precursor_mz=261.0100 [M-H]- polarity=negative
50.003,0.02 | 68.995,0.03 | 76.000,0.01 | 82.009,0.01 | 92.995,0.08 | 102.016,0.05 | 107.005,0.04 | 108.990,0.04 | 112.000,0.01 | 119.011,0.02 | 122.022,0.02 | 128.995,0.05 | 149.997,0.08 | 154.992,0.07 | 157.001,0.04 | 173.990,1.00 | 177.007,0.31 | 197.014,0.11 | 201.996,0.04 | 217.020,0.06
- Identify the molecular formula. C7H4F6N2O2
- Annotate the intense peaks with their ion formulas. 217.020 C6H3F6N2-; 197.014 C6H2F5N2-; 177.007 C6HF4N2-
- What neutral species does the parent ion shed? CO2 (carbon dioxide) to 217.020
- Tentative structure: Cn1nc(C(F)(F)F)c(C(=O)O)c1C(F)(F)F
- Instrument: Orbitrap ID-X
- Collision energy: 60% (normalized)
